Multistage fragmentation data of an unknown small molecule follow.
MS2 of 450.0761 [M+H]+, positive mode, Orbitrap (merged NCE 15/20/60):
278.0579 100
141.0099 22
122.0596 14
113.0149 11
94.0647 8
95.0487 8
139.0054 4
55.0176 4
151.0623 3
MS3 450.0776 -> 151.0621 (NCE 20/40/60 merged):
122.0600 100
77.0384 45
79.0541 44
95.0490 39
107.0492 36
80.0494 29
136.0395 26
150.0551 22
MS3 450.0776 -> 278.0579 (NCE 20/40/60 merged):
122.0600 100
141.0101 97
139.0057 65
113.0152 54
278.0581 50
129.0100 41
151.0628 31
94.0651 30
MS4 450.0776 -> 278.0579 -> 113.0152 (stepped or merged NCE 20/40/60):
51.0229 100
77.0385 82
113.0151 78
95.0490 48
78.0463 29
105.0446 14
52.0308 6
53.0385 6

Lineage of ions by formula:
C21H21ClNO6S+ -(C13H12ClO4S)-> C8H9NO2+
C21H21ClNO6S+ -(C7H8O3S)-> C14H13ClNO3+ -(C8H7NO3)-> C6H6Cl+
Suggest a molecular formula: C21H20ClNO6S
Predicted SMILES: COc1ccc(S(=O)(=O)C(CNC(=O)COc2ccc(Cl)cc2)c2ccco2)cc1
